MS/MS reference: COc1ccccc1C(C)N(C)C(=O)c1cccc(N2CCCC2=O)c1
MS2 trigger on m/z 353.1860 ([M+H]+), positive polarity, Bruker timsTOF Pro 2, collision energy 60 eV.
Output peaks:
mz	Abundance	label
105.0704	100	C8H9+
79.0547	44	C6H7+
103.0547	43	C8H7+
135.0810	39	C9H11O+
160.0764	38	C10H10NO+
77.0389	37	C6H5+
120.0574	12	C8H8O+
188.0717	12	C11H10NO2+
